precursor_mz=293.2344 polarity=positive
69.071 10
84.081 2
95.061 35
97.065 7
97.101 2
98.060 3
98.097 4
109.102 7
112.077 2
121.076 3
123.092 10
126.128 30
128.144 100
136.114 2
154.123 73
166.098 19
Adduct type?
[M+H]+
Predicted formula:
C16H28N4O
Can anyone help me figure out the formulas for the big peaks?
166.098 C8H12N3O+; 154.123 C9H16NO+; 128.144 C8H18N+; 126.128 C8H16N+; 123.092 C7H11N2+; 97.065 C6H9O+; 95.061 C5H7N2+; 69.071 C5H9+
Putative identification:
2,6-dimethyl-N-[3-(5-methyl-1H-pyrazol-4-yl)propyl]azepane-1-carboxamide
Which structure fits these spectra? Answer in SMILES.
Cc1[nH]ncc1CCCNC(=O)N1CC(C)CCCC1C
Which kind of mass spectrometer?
Bruker timsTOF Pro 2
Energy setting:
40 eV
Collision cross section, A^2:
173.7
